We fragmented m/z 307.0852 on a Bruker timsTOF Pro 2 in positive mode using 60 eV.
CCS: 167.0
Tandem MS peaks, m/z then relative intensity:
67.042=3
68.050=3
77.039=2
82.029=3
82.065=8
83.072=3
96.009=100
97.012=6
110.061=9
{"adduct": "[M+H]+", "formula": "C15H15ClN2O3", "smiles": "O=C(c1ccon1)N1CCC(Oc2ccccc2Cl)CC1"}
